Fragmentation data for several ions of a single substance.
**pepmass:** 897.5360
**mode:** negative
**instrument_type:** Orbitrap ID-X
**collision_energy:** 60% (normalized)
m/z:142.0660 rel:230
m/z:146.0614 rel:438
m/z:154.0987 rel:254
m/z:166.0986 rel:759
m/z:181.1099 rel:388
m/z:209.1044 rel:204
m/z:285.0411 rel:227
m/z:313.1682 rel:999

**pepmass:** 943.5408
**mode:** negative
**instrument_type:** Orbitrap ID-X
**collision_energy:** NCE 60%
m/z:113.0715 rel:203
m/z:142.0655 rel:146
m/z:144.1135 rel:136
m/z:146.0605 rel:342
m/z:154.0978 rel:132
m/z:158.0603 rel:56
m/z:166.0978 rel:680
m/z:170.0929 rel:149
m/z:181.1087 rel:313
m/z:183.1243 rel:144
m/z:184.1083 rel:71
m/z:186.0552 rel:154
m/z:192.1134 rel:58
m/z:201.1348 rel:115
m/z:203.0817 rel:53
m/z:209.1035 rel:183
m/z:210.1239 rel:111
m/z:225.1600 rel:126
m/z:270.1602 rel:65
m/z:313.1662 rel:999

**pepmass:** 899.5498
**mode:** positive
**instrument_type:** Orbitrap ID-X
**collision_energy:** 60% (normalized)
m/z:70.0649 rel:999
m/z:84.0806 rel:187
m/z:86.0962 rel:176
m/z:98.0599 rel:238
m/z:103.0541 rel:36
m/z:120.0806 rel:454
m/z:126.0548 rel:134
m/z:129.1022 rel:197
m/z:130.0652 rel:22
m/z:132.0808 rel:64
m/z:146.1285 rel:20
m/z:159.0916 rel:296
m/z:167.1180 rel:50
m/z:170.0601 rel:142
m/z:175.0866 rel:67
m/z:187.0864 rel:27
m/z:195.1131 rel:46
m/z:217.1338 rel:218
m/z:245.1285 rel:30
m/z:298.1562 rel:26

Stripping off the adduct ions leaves 898.5433 from 897.5360 as [M-H]-, 898.5426 from 943.5408 as [M+HCOO]-, 898.5425 from 899.5498 as [M+H]+.
{"formula": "C48H70N10O7", "fragments": "from the [M+HCOO]- precursor, 225.1600 C12H21N2O2-, 170.0929 C7H12N3O2-, 144.1135 C6H14N3O-", "smiles": "CCC(C)C(NC(=O)C(N)CC(C)C)C(=O)N1CCCC1C(=O)N1CCCC1C(=O)NC(Cc1ccccc1)C(=O)NC(Cc1c[nH]c2ccccc12)C(=O)NC(CCCCN)C(N)=O"}
